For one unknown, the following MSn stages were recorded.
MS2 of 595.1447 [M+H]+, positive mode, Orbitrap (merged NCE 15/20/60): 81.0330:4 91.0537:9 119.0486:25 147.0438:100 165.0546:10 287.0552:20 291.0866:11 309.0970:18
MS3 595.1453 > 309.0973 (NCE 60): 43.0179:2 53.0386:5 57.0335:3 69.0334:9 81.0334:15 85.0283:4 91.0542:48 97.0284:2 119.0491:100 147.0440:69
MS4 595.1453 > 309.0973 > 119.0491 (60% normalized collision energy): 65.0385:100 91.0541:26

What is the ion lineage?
C30H27O13+ -(C15H10O6)-> C15H17O7+ -(C7H10O6)-> C8H7O+
FORMULA: C30H26O13
CLASS: Flavonoids / Flavonoid glycosides
SMILES: O=C(C=Cc1ccc(O)cc1)OCC1OC(Oc2c(-c3ccc(O)cc3)oc3cc(O)cc(O)c3c2=O)C(O)C(O)C1O
NAME: Tiliroside
